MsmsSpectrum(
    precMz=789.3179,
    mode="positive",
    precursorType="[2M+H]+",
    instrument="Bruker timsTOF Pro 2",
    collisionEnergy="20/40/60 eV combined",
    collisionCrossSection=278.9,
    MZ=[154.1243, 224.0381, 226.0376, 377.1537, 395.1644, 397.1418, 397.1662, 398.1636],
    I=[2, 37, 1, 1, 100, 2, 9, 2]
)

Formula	C19H26N2O5S
Groups	amide; aniline nitrogen; sulfonamide; benzene ring; morpholine
Smiles	CC1CN(C(=O)c2ccc(N3CCCS3(=O)=O)cc2)CC2(CCOCC2)O1
Name	2-(4-{2-methyl-1,9-dioxa-4-azaspiro[5.5]undecane-4-carbonyl}phenyl)-1lambda6,2-thiazolidine-1,1-dione
